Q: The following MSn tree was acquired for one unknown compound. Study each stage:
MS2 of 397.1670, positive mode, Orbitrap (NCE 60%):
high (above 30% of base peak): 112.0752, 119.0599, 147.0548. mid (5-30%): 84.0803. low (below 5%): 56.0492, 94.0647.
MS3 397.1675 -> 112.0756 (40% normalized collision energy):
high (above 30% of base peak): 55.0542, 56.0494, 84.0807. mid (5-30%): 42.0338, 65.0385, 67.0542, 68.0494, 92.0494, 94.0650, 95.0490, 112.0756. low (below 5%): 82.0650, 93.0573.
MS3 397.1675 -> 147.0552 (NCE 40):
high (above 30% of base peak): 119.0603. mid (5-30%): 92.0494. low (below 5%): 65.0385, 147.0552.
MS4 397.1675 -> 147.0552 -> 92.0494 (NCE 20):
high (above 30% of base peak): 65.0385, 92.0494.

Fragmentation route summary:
C21H22FN4O3+ -(C15H12FN3O2)-> C6H10NO+
C21H22FN4O3+ -(C13H15FN2O2)-> C8H7N2O+ -(C2HNO)-> C6H6N+
In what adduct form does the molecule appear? [M+H]+
Determine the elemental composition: C21H21FN4O3
Report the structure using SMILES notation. O=C(Nc1cccc(F)c1)C1CCN(C(=O)Cn2c(=O)[nH]c3ccccc32)CC1
